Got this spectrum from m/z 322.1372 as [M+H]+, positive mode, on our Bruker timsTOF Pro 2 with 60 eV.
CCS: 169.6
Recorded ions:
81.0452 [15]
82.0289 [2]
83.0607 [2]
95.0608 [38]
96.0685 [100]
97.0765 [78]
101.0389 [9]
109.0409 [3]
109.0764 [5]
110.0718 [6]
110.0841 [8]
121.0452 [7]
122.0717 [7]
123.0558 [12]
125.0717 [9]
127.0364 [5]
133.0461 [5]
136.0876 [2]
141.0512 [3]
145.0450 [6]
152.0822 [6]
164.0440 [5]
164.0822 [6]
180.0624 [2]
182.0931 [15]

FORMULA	C16H17F2N3O2
SMILES	Cc1ncc(C(=O)N2CC(O)CC2c2cc(F)ccc2F)n1C
